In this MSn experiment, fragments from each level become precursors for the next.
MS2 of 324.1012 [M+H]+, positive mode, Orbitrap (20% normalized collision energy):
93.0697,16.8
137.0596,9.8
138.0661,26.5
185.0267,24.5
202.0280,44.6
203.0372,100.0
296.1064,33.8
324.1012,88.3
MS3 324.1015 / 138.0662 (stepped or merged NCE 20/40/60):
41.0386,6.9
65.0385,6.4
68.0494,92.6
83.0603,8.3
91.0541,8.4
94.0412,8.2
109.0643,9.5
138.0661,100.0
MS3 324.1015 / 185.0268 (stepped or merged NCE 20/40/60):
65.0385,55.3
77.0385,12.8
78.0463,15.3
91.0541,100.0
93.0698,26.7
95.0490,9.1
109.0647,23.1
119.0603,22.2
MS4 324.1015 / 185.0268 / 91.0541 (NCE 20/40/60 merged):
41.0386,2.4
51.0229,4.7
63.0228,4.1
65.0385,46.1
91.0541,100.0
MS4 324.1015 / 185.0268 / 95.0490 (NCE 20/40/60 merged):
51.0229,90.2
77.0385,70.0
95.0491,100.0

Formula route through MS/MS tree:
C14H18N3O4S+, minus C8H10O3S gives C6H8N3O+
C14H18N3O4S+, minus C6H9N3O gives C8H9O3S+, minus CH2O3S gives C7H7+
Formula: C14H17N3O4S
Smiles: COc1ccc(C)cc1S(=O)(=O)N1CCC(c2ncon2)C1
